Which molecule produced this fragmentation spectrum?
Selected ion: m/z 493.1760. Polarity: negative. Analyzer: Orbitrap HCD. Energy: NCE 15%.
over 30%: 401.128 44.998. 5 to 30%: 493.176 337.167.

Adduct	[M+HCOO]-
Formula	C21H28N4O5S
Groups	ester, sulfonamide, urea, benzene ring, piperidine
Smiles	CCOC(=O)CNC(=O)NC1CCN(C2=NS(=O)(=O)C(c3ccc(C)cc3)=C2C)CC1
Name	ETHYL N-({1-[4-METHYL-5-(4-METHYLPHENYL)-1,1-DIOXIDO-3-ISOTHIAZOLYL]-4-PIPERIDINYL}CARBAMOYL)GLYCINATE
